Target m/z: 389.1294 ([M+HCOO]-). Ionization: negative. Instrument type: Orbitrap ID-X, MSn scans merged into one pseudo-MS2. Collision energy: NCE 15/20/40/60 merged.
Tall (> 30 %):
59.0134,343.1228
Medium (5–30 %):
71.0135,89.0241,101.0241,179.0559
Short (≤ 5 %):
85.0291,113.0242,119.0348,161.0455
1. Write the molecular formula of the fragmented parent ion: C13H25O13-
2. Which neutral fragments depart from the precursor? CH2O2 (formic acid from the adduct) to 343.1228
3. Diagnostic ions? 113.0242 = hexuronic-acid or hexose ring fragment, 59.0134 = acetate or sugar cross-ring ion
4. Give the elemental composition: C12H24O11
5. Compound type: Lipids and lipid-like molecules > Fatty Acyls > Fatty acyl glycosides
6. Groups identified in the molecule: alcohol; glycoside
7. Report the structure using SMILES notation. OCC(O)C(O)C(OC1OC(CO)C(O)C(O)C1O)C(O)CO
